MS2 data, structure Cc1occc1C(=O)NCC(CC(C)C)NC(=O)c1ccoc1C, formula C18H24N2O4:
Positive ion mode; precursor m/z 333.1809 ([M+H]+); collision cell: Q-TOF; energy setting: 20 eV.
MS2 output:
[(100.112,6.8) [C6H14N+] (109.029,42.9) [C6H5O2+] (207.150,100.0) [C12H19N2O+] (251.140,2.2) [C13H19N2O3+] (315.171,6.2) [C18H23N2O3+] (333.181,33.1) [C18H25N2O4+]]
Ion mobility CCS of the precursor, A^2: 182.5
